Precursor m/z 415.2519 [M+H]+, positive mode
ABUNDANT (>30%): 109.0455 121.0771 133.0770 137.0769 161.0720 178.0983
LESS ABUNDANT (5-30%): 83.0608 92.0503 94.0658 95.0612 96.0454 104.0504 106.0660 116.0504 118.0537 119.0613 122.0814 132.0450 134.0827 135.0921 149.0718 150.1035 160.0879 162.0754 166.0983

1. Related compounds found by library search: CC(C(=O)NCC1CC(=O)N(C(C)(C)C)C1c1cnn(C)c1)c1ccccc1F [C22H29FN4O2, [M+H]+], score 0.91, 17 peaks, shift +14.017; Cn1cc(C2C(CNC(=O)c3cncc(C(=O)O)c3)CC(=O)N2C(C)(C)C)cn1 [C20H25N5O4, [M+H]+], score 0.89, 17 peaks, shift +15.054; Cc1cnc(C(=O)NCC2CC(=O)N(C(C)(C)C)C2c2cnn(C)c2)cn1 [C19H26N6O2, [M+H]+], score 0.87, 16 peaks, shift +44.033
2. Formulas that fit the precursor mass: C25H35ClN2O (+2.0 ppm), C19H37ClF2N2O3 (-3.5 ppm), C23H31FN4O2 (+3.7 ppm), C21H41Cl2FO2 (-5.2 ppm), C28H31FN2 (-6.0 ppm); 69 CHNOPSFCl formulas within 10 ppm
3. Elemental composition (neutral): C23H31FN4O2
4. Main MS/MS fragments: 137.0769 C9H10F+; 135.0921 C8H11N2+; 109.0455 C7H6F+; 83.0608 C4H7N2+
5. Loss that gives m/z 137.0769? C14H22N4O2
6. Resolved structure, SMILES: Cn1cc(C2C(CNC(=O)C(C)(C)c3cccc(F)c3)CC(=O)N2C(C)(C)C)cn1
7. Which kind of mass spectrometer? Bruker timsTOF Pro 2
8. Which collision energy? 60 eV
9. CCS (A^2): 200.5
